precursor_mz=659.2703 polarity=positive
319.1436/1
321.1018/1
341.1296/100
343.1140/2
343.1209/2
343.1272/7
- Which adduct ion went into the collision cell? [2M+Na]+
- Uncharged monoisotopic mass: 318.1402
- Predicted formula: C17H22N2O2S
- Label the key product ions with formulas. 341.1296 C17H22N2NaO2S+
- Which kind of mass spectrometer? Bruker timsTOF Pro 2
- Which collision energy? stepped 20/40/60 eV
- Collision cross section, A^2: 251.6
